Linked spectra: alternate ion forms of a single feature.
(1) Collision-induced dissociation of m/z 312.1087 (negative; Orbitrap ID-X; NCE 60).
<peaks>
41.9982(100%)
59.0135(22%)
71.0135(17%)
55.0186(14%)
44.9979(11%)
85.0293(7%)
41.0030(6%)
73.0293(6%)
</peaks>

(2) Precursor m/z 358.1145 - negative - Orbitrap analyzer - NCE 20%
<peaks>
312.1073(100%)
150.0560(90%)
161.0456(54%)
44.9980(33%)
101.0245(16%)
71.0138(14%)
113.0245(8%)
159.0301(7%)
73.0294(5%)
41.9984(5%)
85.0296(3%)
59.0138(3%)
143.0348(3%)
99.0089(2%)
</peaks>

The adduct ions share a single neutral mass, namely 313.1160 from 312.1087 as [M-H]-, 313.1163 from 358.1145 as [M+HCOO]-.
Formula	C14H19NO7
Fragments	from the [M+HCOO]- precursor, 161.0456 C6H9O5-, 150.0560 C8H8NO2-, 101.0245 C4H5O3-, 71.0138 C3H3O2-, 44.9980 CHO2-
Name	(2R)-2-phenyl-2-[(2S,3R,4S,5S,6R)-3,4,5-trihydroxy-6-(hydroxymethyl)oxan-2-yl]oxyacetamide
Smiles	NC(=O)C(OC1OC(CO)C(O)C(O)C1O)c1ccccc1
